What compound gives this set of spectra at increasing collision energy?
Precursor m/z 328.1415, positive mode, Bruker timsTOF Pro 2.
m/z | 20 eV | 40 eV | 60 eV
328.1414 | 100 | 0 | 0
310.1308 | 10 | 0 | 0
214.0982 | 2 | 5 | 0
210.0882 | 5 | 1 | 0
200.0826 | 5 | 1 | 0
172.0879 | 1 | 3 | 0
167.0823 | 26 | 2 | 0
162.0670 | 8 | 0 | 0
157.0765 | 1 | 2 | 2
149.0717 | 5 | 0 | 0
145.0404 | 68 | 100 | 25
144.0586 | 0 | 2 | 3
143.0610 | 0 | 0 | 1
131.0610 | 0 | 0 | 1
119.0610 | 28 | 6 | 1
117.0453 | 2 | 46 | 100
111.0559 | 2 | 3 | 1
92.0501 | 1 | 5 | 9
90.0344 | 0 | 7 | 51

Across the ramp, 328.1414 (C16H18N5O3+) is the base peak at the low end and 117.0453 (C7H5N2+) at the high end.
- How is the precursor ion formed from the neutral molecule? [M+H]+
- Which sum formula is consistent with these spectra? C16H17N5O3
- Structure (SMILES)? C1(NC(=O)c2ncc3ccccn23)COCC1Oc1cnn(C)c1
